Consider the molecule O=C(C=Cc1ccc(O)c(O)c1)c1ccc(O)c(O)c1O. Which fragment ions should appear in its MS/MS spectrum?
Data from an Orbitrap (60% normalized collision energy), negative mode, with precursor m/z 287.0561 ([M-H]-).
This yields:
**30-100%** 135.0448 [C8H7O2-]
**5-30%** 107.0134 [C6H3O2-], 123.0082 [C6H3O3-], 134.0369 [C8H6O2-]
**0-5%** 95.0139 [C5H3O2-]
